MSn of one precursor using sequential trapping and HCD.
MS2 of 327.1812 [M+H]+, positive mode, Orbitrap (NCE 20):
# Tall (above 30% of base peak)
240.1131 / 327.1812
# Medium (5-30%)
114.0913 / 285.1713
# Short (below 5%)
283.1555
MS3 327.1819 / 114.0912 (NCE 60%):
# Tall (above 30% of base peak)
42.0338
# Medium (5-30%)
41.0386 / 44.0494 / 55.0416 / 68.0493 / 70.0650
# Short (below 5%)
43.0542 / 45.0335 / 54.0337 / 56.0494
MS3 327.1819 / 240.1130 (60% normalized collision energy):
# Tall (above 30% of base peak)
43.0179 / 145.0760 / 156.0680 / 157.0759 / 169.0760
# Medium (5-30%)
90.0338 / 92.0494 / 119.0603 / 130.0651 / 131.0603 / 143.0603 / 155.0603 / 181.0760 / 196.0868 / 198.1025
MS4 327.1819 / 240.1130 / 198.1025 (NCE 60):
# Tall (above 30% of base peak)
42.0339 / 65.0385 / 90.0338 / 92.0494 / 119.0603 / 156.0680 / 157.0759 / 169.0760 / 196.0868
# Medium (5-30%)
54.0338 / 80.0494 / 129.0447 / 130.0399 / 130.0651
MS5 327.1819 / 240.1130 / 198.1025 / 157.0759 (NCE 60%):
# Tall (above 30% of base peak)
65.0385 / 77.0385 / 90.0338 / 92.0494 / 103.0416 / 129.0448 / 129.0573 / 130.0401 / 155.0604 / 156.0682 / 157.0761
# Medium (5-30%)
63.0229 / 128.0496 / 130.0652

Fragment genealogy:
C18H23N4O2+, minus C12H11N3O gives C6H12NO+
C18H23N4O2+, minus C4H9NO gives C14H14N3O+, minus C2H2O gives C12H12N3+, minus C2H3N gives C10H9N2+
What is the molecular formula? C18H22N4O2. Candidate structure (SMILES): O1CCN(CCn2c3ccccc3n3nc(C)c(C(C)=O)c23)CC1.
